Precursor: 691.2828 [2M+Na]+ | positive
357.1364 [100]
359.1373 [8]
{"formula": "C16H22N4O2S", "smiles": "CCC(CC)CN(CC)C(=O)c1coc(Sc2ncccn2)n1", "instrument": "Bruker timsTOF Pro 2", "collision_energy": "60 eV", "ccs": "246.6"}
